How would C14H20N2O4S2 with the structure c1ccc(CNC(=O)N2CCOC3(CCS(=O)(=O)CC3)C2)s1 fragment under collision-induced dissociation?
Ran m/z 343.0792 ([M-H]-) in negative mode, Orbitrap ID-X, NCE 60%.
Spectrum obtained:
m/z 63.9619: 100 / 64.9697: 10 / 78.9853: 2 / 82.9955: 6 / 83.0497: 9
